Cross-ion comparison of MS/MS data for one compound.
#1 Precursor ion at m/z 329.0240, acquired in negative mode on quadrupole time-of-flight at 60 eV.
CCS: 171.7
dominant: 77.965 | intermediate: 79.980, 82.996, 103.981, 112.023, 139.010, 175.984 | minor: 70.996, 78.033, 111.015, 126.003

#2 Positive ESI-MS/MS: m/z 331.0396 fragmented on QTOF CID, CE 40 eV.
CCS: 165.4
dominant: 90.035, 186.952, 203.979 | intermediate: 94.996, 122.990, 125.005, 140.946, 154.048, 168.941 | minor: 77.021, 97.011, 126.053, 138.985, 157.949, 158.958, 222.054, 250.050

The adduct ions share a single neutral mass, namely 330.0313 from 329.0240 as [M-H]-; 330.0323 from 331.0396 as [M+H]+.
- Chemical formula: C10H13F3N2O3S2
- Major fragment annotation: from the [M+H]+ precursor, 203.979 C6H6NO3S2+, 186.952 C6H3O3S2+, 154.048 C5H7F3NO+, 140.946 C5HOS2+, 122.990 C6H3OS+
- Putative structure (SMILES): Cc1cc(S(N)(=O)=O)sc1C(=O)N(C)CCC(F)(F)F
